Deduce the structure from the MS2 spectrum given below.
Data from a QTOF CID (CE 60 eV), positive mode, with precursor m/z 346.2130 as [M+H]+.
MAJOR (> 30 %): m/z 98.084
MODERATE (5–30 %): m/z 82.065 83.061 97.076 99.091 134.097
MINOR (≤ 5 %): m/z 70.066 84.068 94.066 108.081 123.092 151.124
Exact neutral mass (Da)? 345.2052. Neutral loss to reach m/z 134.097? C10H16N2O3. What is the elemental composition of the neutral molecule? C19H27N3O3. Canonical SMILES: Cc1cccc(NC(=O)CN2CCN(C(C(=O)O)C3CC3)CC2)c1C. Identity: 2-cyclopropyl-2-(4-{[(2,3-dimethylphenyl)carbamoyl]methyl}piperazin-1-yl)acetic acid.
